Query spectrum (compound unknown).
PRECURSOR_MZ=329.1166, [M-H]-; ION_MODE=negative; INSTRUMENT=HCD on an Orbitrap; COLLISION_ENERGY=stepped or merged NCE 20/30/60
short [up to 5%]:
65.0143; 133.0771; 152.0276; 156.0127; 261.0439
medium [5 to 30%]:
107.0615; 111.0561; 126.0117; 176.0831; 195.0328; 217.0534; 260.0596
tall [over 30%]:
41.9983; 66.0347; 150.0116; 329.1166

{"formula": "C17H19ClN4O", "smiles": "O=C(c1cc(C2CC2)[nH]n1)N1CCN(c2ccc(Cl)cc2)CC1", "name": "1-(4-CHLOROPHENYL)-4-(3-CYCLOPROPYL-1H-PYRAZOLE-5-CARBONYL)PIPERAZINE"}
